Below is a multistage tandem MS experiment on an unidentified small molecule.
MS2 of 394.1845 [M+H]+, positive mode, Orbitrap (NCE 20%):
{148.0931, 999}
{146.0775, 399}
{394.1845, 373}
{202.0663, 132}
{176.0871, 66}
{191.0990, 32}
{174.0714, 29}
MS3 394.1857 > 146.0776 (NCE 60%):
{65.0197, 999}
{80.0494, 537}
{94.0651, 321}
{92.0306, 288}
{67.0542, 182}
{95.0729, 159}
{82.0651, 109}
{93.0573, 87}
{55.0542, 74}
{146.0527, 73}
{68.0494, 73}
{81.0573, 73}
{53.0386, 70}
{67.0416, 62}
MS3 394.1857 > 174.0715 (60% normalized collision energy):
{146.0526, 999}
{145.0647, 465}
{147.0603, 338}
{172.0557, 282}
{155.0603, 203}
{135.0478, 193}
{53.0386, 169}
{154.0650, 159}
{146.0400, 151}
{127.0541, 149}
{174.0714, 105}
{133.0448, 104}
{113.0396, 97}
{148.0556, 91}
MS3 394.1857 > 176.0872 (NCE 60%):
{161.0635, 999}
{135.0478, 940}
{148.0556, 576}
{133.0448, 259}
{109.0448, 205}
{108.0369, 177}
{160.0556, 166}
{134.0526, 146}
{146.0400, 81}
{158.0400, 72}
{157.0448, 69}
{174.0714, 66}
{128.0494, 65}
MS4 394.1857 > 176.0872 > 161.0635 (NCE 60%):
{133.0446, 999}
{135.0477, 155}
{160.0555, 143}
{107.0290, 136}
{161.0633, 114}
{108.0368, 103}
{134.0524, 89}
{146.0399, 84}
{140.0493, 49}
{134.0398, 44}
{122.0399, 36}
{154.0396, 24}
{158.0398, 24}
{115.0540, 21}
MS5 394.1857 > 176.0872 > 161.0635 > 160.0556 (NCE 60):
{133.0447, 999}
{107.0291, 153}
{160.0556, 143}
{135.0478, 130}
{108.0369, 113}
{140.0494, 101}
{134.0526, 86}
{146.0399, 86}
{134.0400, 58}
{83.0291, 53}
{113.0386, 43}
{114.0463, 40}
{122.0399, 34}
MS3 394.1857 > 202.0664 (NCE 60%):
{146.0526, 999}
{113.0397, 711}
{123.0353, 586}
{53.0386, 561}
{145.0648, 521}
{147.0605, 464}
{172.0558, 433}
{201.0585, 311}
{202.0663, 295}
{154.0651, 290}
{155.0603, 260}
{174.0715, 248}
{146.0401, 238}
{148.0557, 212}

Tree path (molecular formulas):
C19H23F3N5O+ -(C12H13FN4O)-> C7H10F2N+
{"formula": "C19H22F3N5O", "smiles": "O=C(NC1CCN(CC(F)F)CC1)c1nnn(-c2ccc(F)cc2)c1C1CC1"}
